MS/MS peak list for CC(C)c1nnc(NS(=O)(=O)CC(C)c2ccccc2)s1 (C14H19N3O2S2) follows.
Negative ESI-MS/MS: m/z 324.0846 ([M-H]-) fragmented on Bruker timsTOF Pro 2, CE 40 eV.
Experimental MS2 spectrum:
223.054|100
103.969|31
142.045|17 "C5H8N3S-"
104.977|17
141.037|6 "C7H9OS-"
